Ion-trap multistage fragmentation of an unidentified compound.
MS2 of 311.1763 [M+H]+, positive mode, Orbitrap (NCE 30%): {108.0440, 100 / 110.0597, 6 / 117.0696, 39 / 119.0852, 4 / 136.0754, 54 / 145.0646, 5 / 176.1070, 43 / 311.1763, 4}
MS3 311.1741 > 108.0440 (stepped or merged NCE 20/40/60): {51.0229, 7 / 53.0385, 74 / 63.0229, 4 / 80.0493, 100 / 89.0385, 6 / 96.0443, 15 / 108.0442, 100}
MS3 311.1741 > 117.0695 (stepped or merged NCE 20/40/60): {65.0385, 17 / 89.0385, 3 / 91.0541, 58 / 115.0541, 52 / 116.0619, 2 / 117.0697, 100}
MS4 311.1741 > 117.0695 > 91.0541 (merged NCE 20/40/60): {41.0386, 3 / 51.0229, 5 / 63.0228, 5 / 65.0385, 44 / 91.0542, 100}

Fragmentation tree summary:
C19H23N2O2+ -(C13H17NO)-> C6H6NO+
C19H23N2O2+ -(C10H14N2O2)-> C9H9+ -(C2H2)-> C7H7+
What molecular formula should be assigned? C19H22N2O2
Deduced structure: CCOc1ncccc1CN(C)C(=O)C1(c2ccccc2)CC1
Annotated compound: N-[(2-ETHOXYPYRIDIN-3-YL)METHYL]-N-METHYL-1-PHENYLCYCLOPROPANE-1-CARBOXAMIDE
